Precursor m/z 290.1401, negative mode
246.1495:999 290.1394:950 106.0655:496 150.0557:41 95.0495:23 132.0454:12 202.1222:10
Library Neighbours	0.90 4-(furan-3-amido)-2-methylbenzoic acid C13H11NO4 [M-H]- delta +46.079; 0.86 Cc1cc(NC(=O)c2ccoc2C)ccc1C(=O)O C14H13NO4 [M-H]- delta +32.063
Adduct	[M-H]-
Formula	C16H21NO4
Fragments	246.1495 C15H20NO2-, 150.0557 C8H8NO2-, 106.0655 C7H8N-
Neutral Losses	CO2 (carbon dioxide) to 246.1495
Name	2-methyl-4-(2,4,5-trimethyloxolane-3-amido)benzoic acid
Smiles	O=C(O)c1ccc(NC(=O)C2C(C)OC(C)C2C)cc1C
Instrument	Bruker timsTOF Pro 2
Collision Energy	stepped 20/40/60 eV
Ccs	184.4
